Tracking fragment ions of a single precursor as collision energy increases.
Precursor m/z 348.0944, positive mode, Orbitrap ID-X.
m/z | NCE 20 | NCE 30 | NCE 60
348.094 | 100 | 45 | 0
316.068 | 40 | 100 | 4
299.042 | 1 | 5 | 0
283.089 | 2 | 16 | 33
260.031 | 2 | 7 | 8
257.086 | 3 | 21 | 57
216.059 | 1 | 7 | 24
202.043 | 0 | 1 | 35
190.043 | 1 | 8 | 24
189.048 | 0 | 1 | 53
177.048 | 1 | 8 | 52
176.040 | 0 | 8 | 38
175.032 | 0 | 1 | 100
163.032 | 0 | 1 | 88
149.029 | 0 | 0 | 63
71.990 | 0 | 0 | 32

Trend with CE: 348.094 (C15H18N5OS2+) dominant early, 175.032 (C9H7N2S+) dominant late.
Adduct: [M+H]+
Formula: C15H17N5OS2
Smiles: COCc1nsc(N2CCN(c3nc4ccccc4s3)CC2)n1
